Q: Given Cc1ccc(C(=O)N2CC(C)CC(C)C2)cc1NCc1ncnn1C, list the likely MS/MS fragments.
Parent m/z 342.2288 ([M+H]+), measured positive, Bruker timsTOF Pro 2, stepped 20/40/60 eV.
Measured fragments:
STRONG (above 30% of base peak): [229.1095 342.2291]
MEDIUM (5-30%): [84.0560 97.0640 118.0657 146.0606 158.0743 173.0956 201.1139 202.1004 259.1810]
WEAK (below 5%): [96.0562 120.0813 148.0764 186.0871 247.1195]
